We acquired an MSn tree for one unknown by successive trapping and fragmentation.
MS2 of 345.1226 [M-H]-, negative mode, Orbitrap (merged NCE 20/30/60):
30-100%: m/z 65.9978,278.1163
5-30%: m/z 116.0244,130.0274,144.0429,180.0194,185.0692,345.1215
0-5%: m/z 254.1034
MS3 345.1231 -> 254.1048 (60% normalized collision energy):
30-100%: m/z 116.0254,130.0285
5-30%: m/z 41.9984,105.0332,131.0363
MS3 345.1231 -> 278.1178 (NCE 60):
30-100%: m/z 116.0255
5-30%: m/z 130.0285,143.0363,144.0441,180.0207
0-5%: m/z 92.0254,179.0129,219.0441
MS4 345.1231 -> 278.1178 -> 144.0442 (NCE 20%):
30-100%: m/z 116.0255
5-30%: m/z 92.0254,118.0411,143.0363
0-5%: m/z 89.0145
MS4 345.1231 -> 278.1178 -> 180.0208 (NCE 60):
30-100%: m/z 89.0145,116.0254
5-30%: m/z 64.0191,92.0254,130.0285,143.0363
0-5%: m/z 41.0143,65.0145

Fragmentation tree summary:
C16H18ClN6O- -(C3H6ClN)-> C13H12N5O-
C16H18ClN6O- -(C3HNO)-> C13H17ClN5- -(C6H13ClN)-> C7H4N4-
C16H18ClN6O- -(C3HNO)-> C13H17ClN5- -(C6H12N)-> C7H5ClN4-
Empirical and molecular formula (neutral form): C16H19ClN6O. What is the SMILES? CC1CCN(C(=O)CC#N)CC1N(C)c1nc(Cl)nc2[nH]ccc12.
